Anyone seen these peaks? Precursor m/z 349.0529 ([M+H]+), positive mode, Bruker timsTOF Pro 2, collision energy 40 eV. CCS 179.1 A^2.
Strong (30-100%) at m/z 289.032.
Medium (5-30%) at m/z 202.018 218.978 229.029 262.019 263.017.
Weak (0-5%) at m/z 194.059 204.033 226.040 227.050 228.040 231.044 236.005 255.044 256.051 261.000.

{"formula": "C15H13ClN4O2S", "groups": "ester; methoxy; thioether; benzene ring; pyrazole; pyrimidine; aryl chloride", "smiles": "S(c1ncnc2c1cnn2-c1ccc(Cl)cc1)C(C)C(=O)OC"}
